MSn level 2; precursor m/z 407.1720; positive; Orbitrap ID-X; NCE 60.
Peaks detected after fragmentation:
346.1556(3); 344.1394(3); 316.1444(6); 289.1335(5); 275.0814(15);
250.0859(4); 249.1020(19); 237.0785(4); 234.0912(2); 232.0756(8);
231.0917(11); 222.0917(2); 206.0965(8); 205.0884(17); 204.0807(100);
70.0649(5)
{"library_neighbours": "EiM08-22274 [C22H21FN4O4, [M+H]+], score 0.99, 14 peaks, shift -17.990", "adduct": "[M+H]+", "formula": "C22H22N4O4", "precursor_ion": "C22H23N4O4+", "fragments": "316.1444 C20H18N3O+, 275.0814 C17H11N2O2+, 249.1020 C16H13N2O+, 232.0756 C16H10NO+, 231.0917 C16H11N2+, 206.0965 C15H12N+, 205.0884 C15H11N+, 204.0807 C15H10N+", "smiles": "c12ccccc1c(C(=O)NC(CCCNC(N)=O)C(=O)O)cc(-c1ccccc1)n2", "name": "EiM08-12208"}
